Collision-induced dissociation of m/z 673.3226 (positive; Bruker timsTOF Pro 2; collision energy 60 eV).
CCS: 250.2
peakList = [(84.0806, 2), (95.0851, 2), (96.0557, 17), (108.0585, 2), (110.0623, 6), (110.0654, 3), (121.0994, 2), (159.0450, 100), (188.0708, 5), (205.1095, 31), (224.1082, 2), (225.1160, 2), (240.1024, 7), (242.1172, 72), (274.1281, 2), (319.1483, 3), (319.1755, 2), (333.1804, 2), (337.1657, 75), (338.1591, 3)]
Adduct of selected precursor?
[2M+H]+
Monoisotopic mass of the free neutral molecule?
336.1586
From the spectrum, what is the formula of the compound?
C19H20N4O2
Formula, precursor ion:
C38H41N8O4+
Substructure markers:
84.0806 = tetrahydropyridinium (piperidine type)
Contained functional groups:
amide; benzene ring; piperidine; furan
Connectivity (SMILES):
Cc1cccc2cc(C(=O)N3CCC(Nc4cccnn4)CC3)oc12
